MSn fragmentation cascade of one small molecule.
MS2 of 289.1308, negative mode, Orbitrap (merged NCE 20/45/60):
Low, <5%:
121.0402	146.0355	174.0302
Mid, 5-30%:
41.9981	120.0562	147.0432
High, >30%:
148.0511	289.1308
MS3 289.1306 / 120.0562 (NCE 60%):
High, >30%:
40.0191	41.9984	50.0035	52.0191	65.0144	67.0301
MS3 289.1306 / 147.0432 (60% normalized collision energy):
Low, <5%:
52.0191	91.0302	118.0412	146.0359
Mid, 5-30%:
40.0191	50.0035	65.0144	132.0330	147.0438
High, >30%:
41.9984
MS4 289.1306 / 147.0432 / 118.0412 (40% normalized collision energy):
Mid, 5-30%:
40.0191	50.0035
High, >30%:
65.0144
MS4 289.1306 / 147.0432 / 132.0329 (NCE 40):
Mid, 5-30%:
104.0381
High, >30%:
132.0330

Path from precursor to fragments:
C14H17N4O3-, minus C8H11NO3 gives C6H6N3-
C14H17N4O3-, minus C7H12NO2 gives C7H5N3O-, minus CHO gives C6H4N3-
C14H17N4O3-, minus C7H12NO2 gives C7H5N3O-, minus HN gives C7H4N2O-
1. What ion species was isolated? [M-H]-
2. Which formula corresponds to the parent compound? C14H18N4O3
3. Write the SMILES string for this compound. O=C(CN1CCCC1CO)Nc1ccc2[nH]c(=O)[nH]c2c1
